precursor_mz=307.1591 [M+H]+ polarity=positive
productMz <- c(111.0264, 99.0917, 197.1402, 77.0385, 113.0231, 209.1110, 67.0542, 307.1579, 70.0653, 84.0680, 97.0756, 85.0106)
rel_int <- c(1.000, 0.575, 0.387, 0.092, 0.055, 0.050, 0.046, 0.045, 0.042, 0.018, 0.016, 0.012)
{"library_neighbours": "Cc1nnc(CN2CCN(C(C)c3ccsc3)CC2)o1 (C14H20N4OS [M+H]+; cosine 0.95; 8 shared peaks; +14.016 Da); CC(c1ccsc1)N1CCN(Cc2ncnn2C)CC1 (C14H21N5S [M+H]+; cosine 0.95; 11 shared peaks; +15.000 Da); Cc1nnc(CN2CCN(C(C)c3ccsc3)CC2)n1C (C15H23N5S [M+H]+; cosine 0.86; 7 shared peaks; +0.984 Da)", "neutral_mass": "306.1514", "formula": "C15H22N4OS", "groups": "tertiary amine; piperazine; thiophene", "smiles": "CCc1nnc(CN2CCN(C(C)c3ccsc3)CC2)o1", "instrument": "Bruker timsTOF Pro 2", "collision_energy": "stepped 20/40/60 eV", "ccs": "169.1"}
